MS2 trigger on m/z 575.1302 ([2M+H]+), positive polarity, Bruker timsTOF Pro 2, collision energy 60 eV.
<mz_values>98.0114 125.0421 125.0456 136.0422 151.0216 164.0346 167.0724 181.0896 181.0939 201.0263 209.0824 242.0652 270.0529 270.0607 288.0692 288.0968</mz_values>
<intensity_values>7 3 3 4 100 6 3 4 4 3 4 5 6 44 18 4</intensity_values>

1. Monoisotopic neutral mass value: 287.0616
2. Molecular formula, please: C15H13NO3S
3. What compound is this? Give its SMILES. C1Cc2cc(C(=O)Nc3cccc(C(=O)O)c3)sc2C1
4. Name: 3-{4H,5H,6H-cyclopenta[b]thiophene-2-amido}benzoic acid
